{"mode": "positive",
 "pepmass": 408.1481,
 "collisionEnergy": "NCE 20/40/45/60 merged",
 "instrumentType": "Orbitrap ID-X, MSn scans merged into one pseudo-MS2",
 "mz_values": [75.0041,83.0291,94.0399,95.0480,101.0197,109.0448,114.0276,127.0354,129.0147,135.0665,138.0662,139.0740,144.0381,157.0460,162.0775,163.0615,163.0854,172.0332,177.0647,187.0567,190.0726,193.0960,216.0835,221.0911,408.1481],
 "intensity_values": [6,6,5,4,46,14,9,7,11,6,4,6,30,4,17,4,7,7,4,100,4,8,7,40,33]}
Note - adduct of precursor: [M+H]+. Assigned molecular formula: C18H19F2N5O4. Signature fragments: 109.0448 = fluorobenzyl. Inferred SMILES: COc1cc(OC)c(F)c(COc2cnc(Nc3cnn(CCO)c3)nc2)c1F.
